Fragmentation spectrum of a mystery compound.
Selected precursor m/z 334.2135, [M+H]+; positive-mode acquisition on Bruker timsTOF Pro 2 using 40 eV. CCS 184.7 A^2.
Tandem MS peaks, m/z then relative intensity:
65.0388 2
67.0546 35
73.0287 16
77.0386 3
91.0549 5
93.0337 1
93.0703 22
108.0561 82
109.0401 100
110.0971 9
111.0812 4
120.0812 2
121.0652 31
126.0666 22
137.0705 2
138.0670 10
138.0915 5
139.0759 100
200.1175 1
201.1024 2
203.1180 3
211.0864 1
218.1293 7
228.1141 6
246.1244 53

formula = C18H27N3O3
smiles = CCC(CC)n1nc(C)cc1C(=O)NC1CC2CCC1(C(=O)O)C2
